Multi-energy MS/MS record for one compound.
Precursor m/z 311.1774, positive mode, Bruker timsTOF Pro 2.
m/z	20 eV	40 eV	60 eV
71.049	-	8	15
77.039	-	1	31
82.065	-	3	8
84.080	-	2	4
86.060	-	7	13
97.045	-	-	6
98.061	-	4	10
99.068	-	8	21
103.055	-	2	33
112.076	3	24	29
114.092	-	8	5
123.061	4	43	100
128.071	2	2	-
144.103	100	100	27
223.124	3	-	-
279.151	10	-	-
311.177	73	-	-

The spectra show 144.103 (C7H14NO2+) as the strongest signal at low energy, with 123.061 (C8H8F+) taking its place at high energy.
- Name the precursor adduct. [M+H]+
- Major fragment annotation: 279.151 C15H20FN2O2+; 144.103 C7H14NO2+; 123.061 C8H8F+; 112.076 C6H10NO+; 103.055 C8H7+; 99.068 C5H9NO+; 98.061 C5H8NO+; 86.060 C4H8NO+
- Best-fit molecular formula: C16H23FN2O3
- In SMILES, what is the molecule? COCC1COCCN1CC(=O)NCc1ccc(C)c(F)c1
